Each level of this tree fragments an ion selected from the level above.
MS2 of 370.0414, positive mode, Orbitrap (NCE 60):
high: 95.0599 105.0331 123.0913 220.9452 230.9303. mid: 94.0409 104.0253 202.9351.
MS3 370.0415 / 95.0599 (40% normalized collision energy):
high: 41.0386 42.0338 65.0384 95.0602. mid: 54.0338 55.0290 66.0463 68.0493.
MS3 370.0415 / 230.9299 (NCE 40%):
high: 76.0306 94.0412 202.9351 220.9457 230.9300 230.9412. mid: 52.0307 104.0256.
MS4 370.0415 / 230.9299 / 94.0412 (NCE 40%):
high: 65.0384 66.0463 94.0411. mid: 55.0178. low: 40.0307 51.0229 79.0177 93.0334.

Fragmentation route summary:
C14H17IN3O+, minus C9H10INO gives C5H7N2+
C14H17IN3O+, minus C7H13N3 gives C7H4IO+
adduct	[M+H]+
formula	C14H16IN3O
smiles	CCn1nc(C)c(NC(=O)c2cccc(I)c2)c1C
